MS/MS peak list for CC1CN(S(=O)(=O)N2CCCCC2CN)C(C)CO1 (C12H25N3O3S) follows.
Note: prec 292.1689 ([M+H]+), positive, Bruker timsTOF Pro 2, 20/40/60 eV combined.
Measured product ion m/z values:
mz <- c(84.081, 96.081, 98.097, 116.107, 177.070, 179.067, 292.169)
intensity <- c(38, 11, 4, 82, 100, 6, 5)
label <- c("C5H10N+", "C6H10N+", "C6H12N+", "C6H14NO+", "C6H13N2O2S+", NA, "C12H26N3O3S+")
